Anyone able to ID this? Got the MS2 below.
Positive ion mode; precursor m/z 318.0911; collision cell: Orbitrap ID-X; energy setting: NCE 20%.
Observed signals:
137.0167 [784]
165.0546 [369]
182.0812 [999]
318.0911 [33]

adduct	[M+H]+
neutral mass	317.0834
precursor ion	C15H16N3O3S+
fragments	182.0812 C9H12NO3+, 165.0546 C9H9O3+, 137.0167 C6H5N2S+
formula	C15H15N3O3S
rdbe	10
groups	amide; methoxy; benzene ring; pyridine
smiles	N(C(=O)c1c(OC)cccc1OC)C(=S)Nc1cccnc1
